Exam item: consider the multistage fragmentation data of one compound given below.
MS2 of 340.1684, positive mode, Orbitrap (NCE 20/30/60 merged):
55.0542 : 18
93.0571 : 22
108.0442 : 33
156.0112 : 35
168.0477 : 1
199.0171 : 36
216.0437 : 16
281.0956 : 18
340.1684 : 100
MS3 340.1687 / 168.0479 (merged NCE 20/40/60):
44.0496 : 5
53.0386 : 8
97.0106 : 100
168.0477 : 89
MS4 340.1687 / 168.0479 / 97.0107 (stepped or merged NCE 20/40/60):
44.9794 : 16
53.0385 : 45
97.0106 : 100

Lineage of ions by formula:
C16H26N3O3S+, minus C8H16N2O2 gives C8H10NOS+, minus C3H5NO gives C5H5S+
Question: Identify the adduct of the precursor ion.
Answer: [M+H]+
Question: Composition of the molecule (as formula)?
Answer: C16H25N3O3S
Question: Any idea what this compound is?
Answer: 4-{[(cyclohexylamino)carbonyl]amino}-N-isopropylbenzenesulfonamide
Question: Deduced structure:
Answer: CC(C)NS(=O)(=O)c1ccc(NC(=O)NC2CCCCC2)cc1
